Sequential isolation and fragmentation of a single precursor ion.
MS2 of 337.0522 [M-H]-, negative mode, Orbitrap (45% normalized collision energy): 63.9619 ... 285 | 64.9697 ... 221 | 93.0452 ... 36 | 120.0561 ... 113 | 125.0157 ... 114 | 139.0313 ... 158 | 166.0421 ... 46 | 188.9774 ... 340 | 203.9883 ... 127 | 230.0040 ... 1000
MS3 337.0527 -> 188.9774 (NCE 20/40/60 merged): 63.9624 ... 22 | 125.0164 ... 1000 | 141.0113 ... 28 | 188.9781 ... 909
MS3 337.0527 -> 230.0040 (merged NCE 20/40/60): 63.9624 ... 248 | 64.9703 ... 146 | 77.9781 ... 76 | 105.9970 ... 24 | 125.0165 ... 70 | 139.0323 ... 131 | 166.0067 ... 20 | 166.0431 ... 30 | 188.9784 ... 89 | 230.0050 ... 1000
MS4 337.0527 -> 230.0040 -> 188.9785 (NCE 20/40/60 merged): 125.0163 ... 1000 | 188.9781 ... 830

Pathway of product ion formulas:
C14H14ClN4O2S- -(C7H8N4)-> C7H6ClO2S-
C14H14ClN4O2S- -(C5H5N3)-> C9H9ClNO2S- -(C2H3N)-> C7H6ClO2S-
What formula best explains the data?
C14H15ClN4O2S
Annotated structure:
Cc1ccc(S(=O)(=O)NC2CN(c3cnccn3)C2)cc1Cl
Identified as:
3-chloro-4-methyl-N-[1-(pyrazin-2-yl)azetidin-3-yl]benzene-1-sulfonamide
